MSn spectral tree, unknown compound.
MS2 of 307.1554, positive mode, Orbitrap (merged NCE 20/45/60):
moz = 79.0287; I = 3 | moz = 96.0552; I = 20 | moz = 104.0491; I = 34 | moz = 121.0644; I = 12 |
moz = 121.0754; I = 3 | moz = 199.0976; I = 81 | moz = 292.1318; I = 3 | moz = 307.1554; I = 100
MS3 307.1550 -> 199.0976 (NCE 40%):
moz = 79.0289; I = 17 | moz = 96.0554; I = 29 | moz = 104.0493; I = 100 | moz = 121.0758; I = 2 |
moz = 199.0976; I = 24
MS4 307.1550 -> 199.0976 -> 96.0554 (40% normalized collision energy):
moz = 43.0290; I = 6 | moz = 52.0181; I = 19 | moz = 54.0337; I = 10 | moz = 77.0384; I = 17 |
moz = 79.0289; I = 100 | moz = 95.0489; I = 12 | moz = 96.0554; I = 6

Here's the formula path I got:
C18H19N4O+ -(C7H8O)-> C11H11N4+
1. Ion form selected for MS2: [M+H]+
2. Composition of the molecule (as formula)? C18H18N4O
3. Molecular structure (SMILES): COc1ccc(Cc2c(N)nc(-c3ccccc3)nc2N)cc1
